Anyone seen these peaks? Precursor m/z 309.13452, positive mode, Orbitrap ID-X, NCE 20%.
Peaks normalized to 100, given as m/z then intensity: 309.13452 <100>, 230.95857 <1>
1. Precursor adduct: [M+H]+
2. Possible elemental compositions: C17H16N4O2 (-0.3 ppm), C8H18FN8O2P (-0.6 ppm), C14H22F2O3S (+4.8 ppm); 20 CHNOPSFCl formulas within 5 ppm
3. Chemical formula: C17H16N4O2
